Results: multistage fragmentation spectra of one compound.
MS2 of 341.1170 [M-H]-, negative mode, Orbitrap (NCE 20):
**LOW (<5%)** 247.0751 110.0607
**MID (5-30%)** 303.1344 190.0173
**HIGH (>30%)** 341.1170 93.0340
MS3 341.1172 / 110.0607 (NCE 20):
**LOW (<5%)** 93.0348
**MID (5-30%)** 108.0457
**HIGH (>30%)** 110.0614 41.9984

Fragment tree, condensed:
C15H21N2O5S-, minus C9H13NO4S gives C6H8NO-
1. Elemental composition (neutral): C15H22N2O5S
2. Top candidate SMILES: CN(CCOc1ccccc1)S(=O)(=O)N1CCC(C(=O)O)CC1
